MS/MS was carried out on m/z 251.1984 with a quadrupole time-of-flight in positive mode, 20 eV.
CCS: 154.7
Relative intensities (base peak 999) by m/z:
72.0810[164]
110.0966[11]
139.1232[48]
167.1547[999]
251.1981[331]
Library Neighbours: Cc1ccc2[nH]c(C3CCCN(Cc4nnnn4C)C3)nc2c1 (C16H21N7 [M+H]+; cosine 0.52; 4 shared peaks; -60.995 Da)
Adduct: [M+H]+
Formula: C12H22N6
Groups: tertiary amine; pyrrolidine
Smiles: CC(c1nnnn1C)N1C2CCC1CN(C)CC2
Name: rac-(1R,6S)-3-methyl-9-[1-(1-methyl-1H-1,2,3,4-tetrazol-5-yl)ethyl]-3,9-diazabicyclo[4.2.1]nonane
